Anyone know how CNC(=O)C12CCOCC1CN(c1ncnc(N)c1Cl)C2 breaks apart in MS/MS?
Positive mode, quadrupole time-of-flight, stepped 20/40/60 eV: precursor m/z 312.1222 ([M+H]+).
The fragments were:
145.028|6% 157.028|30% 195.044|3% 209.059|5% 223.075|3% 253.086|17% 281.081|2% 312.123|100%
